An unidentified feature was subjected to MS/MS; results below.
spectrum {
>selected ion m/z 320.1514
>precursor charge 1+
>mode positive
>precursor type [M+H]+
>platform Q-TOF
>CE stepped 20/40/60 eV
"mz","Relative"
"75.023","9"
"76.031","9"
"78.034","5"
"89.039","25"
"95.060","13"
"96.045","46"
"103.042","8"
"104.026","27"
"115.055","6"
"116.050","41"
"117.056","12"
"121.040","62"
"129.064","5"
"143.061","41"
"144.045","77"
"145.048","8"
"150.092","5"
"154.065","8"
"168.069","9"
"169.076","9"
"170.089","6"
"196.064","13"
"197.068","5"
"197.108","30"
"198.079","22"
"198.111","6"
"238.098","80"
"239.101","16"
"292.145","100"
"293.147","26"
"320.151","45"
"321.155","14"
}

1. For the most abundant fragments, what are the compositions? 197.108 C13H13N2+; 144.045 C9H6NO+; 143.061 C9H7N2+; 121.040 C6H5N2O+; 116.050 C8H6N+; 96.045 C5H6NO+; 95.060 C5H7N2+; 89.039 C7H5+
2. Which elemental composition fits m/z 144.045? C9H6NO+
3. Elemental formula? C18H17N5O
4. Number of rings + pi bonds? 13
5. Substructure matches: amide; benzene ring; pyridine
6. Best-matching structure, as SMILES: O=C(c1ccc(-n2ccnn2)cc1)N(CC1CC1)c1cccnc1
